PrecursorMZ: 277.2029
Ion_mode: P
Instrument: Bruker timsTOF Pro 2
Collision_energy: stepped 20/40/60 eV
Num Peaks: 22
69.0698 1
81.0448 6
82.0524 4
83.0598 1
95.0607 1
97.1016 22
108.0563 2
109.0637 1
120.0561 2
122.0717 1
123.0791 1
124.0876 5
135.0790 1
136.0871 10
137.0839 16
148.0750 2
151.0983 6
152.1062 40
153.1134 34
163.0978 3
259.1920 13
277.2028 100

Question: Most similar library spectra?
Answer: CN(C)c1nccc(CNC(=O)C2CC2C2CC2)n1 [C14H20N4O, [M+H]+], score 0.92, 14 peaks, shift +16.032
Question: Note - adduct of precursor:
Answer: [M+H]+
Question: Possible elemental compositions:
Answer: C12H25FN4O2 (-1.9 ppm), C15H24N4O (+2.2 ppm), C13H29N2O2P (-3.8 ppm), C15H32S2 (+3.9 ppm), C12H28N4OS (-10.0 ppm); 8 CHNOPSFCl formulas within 10 ppm
Question: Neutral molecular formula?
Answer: C15H24N4O
Question: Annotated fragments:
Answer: 259.1920 C15H23N4+; 153.1134 C7H13N4+; 152.1062 C9H14NO+; 137.0839 C6H9N4+; 97.1016 C7H13+
Question: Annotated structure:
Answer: CC1CCC(C(=O)NCc2ccnc(N(C)C)n2)CC1
